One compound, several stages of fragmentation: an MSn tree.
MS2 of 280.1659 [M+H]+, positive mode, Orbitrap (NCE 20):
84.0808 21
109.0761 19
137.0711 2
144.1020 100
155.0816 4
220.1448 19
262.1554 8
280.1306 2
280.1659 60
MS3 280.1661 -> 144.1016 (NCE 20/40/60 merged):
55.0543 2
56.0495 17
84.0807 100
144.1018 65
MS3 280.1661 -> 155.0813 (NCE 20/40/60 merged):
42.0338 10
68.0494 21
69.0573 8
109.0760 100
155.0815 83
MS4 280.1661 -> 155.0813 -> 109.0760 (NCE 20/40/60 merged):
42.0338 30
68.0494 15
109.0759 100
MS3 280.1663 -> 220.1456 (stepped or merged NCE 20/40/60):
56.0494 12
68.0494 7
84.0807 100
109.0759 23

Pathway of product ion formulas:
C14H22N3O3+ -(C7H8N2O)-> C7H14NO2+
C14H22N3O3+ -(C2H4O2)-> C12H18N3O+
Which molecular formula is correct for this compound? C14H21N3O3. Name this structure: 2-{1-[2-(3,5-dimethyl-1H-pyrazol-4-yl)acetyl]piperidin-2-yl}acetic acid. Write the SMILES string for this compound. Cc1n[nH]c(C)c1CC(=O)N1CCCCC1CC(=O)O.
